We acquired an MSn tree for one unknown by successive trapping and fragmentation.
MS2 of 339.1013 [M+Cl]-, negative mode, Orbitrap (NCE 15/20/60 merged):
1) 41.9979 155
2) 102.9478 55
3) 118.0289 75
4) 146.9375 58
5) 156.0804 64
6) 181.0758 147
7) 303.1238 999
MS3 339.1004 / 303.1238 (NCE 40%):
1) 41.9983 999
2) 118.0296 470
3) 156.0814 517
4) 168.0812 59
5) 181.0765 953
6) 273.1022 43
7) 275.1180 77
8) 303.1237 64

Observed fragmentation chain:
C18H16ClN4O-, minus ClH gives C18H15N4O-
Assigned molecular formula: C18H16N4O. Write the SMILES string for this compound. Cc1ccc2nc(C)c(C(=O)NN=Cc3cccnc3)cc2c1. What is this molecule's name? 2,6-dimethyl-N'-(3-pyridinylmethylene)-3-quinolinecarbohydrazide.
